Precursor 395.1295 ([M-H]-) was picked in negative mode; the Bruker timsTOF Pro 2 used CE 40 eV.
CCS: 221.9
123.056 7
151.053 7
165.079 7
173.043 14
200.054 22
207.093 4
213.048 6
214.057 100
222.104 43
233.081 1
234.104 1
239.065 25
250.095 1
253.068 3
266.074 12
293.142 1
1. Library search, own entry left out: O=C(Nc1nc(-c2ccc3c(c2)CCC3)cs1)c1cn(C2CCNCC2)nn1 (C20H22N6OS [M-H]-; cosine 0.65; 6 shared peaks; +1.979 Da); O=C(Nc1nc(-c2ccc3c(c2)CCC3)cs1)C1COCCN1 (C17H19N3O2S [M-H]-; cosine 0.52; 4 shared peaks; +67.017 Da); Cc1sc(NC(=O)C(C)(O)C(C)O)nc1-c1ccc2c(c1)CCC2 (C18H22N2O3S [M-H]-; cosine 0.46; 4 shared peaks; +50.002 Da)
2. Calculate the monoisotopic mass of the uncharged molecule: 396.1368
3. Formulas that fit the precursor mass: C19H20N6O2S (-0.2 ppm), C11H24N8O4S2 (+1.5 ppm), C24H22F2OS (+2.1 ppm), C14H26FN4O4PS (-7.2 ppm), C20H25FO5S (-9.8 ppm); 160 CHNOPSFCl formulas within 10 ppm
4. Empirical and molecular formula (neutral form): C19H20N6O2S
5. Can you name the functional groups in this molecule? amide; benzene ring; thiazole
6. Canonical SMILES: CN(C)C(=O)Cn1cc(C(=O)Nc2nc(-c3ccc4c(c3)CCC4)cs2)nn1
